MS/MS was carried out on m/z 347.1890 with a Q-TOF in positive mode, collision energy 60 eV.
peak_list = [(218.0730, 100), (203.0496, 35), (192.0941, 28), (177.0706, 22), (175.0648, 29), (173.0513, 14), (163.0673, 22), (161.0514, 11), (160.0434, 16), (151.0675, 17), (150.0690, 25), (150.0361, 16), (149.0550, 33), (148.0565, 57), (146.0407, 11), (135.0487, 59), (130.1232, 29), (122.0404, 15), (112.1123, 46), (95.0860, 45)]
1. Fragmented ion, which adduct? [M+H]+
2. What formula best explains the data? C18H23FN4O2
3. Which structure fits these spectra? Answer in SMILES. Cn1nc(NC(=O)N2CC(C)(C)CC2CO)cc1-c1ccc(F)cc1
